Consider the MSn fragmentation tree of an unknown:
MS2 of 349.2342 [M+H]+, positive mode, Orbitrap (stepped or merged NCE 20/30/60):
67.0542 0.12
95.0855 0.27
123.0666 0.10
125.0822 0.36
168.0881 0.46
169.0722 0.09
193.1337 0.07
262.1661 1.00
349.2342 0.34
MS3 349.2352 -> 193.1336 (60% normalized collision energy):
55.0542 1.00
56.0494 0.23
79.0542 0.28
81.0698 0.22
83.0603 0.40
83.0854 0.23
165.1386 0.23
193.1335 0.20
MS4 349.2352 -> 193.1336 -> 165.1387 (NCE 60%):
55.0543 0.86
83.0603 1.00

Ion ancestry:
C17H29N6O2+ -(C6H12N4O)-> C11H17N2O+ -(CO)-> C10H17N2+
1. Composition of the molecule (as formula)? C17H28N6O2
2. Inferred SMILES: C(NC(=O)N1CCn2cnnc2C1)C1(N2CCOCC2)CCCCC1
